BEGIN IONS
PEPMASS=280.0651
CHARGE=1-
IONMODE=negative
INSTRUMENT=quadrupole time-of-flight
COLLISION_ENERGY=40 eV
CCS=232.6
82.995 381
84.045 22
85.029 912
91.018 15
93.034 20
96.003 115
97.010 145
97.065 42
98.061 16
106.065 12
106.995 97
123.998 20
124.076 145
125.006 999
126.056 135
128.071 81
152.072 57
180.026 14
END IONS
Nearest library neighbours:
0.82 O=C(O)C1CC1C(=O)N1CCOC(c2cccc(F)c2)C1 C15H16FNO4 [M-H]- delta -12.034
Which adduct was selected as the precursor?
[M-H]-
Determine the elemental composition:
C13H15NO4S
Report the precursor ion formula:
C13H14NO4S-
Compute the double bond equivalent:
7
Structure, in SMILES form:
O=C(O)C1(C(=O)N2CCOC(c3cccs3)C2)CC1
